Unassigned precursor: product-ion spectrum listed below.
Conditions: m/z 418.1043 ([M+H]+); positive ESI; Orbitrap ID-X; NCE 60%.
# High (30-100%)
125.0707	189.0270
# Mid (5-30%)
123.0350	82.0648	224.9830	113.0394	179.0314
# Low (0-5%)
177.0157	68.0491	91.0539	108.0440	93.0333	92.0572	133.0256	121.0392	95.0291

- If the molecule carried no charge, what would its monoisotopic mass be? 417.0970
- Give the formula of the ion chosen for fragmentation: C17H19F3N3O4S+
- What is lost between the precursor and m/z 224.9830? C10H15N3O
- Deduce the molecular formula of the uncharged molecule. C17H18F3N3O4S
- What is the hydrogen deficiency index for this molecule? 9
- Structure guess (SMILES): FC(F)(F)Oc1ccc(S(=O)(=O)N2CCC(Oc3nc(C)cc(C)n3)C2)cc1
